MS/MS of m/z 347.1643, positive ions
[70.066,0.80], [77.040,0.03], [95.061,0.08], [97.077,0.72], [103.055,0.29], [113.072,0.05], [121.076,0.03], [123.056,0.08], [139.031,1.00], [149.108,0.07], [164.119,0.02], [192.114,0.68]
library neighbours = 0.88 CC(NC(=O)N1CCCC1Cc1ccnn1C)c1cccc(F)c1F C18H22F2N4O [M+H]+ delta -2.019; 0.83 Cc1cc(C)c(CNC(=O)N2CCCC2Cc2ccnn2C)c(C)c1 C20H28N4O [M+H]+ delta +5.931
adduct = [M+H]+
candidate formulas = C15H23F5O3 (+0.8 ppm), C18H23ClN4O (+2.8 ppm), C11H19F5N6O (+8.6 ppm); 64 CHNOPSFCl formulas within 10 ppm
formula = C18H23ClN4O
smiles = CC(NC(=O)N1CCCC1Cc1ccnn1C)c1ccc(Cl)cc1
instrument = Bruker timsTOF Pro 2
collision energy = 40 eV
ccs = 175.5
